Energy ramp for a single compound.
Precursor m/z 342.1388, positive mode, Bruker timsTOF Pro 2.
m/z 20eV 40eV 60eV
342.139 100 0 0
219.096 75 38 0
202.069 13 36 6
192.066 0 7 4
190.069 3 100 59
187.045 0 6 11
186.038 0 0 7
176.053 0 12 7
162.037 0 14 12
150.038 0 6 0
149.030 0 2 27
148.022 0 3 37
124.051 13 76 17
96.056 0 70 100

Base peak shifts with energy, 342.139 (C17H20N5OS+) first, then 96.056 (C4H6N3+) at the top of the ramp.
1. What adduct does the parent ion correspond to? [M+H]+
2. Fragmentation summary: 219.096 C12H15N2S+; 202.069 C12H12NS+; 190.069 C11H12NS+; 187.045 C11H9NS+; 176.053 C10H10NS+; 162.037 C9H8NS+; 149.030 C8H7NS+; 148.022 C8H6NS+
3. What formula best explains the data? C17H19N5OS
4. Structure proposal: C1CCC(c2nc3ccccc3s2)CN1C(=O)CCc1nnc[nH]1
